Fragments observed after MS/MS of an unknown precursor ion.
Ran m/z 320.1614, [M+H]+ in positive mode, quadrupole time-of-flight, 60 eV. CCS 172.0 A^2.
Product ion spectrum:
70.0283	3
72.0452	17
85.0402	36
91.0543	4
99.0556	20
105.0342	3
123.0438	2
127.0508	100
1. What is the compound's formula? C16H21N3O4
2. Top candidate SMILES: CC1(C)Cc2cccc(OCCNC(=O)C3CNC(=O)N3)c2O1
3. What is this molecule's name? N-{2-[(2,2-dimethyl-2,3-dihydro-1-benzofuran-7-yl)oxy]ethyl}-2-oxoimidazolidine-4-carboxamide
